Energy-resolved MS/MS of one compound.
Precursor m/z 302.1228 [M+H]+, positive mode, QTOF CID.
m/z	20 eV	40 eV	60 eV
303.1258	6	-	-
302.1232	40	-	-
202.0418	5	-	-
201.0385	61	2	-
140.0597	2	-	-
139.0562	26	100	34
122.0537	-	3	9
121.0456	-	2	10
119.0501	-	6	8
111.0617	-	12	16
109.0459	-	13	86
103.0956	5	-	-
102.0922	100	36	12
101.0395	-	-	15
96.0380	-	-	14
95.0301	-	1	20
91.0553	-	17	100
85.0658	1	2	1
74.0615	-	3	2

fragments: 201.0385 C9H10FO2S+, 121.0456 C8H6F+, 109.0459 C7H6F+, 102.0922 C5H12NO+, 96.0380 C6H5F+, 95.0301 C6H4F+
formula: C14H20FNO3S
smiles: CCCCC(=O)NC(C)c1ccc(S(C)(=O)=O)c(F)c1
